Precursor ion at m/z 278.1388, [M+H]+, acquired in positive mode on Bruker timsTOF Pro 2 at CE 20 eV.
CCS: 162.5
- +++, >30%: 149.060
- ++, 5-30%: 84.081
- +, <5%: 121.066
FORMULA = C15H19NO4
SMILES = COCc1cccc(C(=O)N(C2CC2)C(C)C(=O)O)c1
NAME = 2-{N-cyclopropyl-1-[3-(methoxymethyl)phenyl]formamido}propanoic acid
